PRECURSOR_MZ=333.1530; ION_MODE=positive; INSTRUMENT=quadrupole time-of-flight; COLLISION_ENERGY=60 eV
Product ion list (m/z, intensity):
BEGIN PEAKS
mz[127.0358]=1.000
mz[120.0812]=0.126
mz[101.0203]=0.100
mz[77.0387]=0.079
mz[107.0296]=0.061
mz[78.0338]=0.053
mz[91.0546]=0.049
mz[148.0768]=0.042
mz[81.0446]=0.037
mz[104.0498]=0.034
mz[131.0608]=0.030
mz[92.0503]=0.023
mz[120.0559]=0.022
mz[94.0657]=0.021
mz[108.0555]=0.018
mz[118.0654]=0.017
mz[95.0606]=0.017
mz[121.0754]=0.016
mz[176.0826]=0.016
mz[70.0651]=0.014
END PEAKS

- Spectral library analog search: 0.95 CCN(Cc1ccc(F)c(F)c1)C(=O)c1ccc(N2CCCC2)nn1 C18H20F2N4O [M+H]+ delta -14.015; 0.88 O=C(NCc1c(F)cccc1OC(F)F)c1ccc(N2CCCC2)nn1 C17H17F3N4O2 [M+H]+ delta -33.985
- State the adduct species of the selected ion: [M+H]+
- Best-fit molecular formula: C17H18F2N4O
- SMILES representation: CN(Cc1ccc(F)c(F)c1)C(=O)c1ccc(N2CCCC2)nn1
